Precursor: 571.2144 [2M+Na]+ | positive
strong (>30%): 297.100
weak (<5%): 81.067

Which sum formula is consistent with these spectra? C15H15FN2O2. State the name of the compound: N-(1,4-dimethyl-6-oxo-1,6-dihydropyridin-3-yl)-2-(3-fluorophenyl)acetamide. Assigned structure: Cc1cc(=O)n(C)cc1NC(=O)Cc1cccc(F)c1. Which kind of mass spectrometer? Bruker timsTOF Pro 2. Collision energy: 20 eV. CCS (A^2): 255.2.
